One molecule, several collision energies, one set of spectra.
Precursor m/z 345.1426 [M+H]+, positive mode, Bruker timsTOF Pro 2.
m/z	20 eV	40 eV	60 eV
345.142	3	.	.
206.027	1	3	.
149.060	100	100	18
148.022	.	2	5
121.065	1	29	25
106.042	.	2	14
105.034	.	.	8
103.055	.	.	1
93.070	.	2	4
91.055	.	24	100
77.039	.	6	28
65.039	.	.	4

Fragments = 106.042 C7H6O+, 91.055 C7H7+, 77.039 C6H5+
Formula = C16H19F3N2O3
Smiles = COc1cc(C(=O)N(C)C2CCN(CC(F)(F)F)C2=O)ccc1C
